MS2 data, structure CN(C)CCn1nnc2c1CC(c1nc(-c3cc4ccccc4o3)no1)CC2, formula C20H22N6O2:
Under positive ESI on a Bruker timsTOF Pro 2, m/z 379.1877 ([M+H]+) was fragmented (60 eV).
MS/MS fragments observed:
(157.040, 7) C9H5N2O+ | (151.124, 8) | (122.097, 21) | (120.081, 20) | (118.065, 7) | (108.081, 10) | (107.073, 6) | (106.065, 6) | (103.054, 11) | (94.065, 11) |
(91.054, 8) C7H7+ | (80.050, 6) | (79.055, 14) | (77.039, 17) C6H5+ | (72.081, 100) C4H10N+ | (70.065, 20) C4H8N+
Collision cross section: 188.0
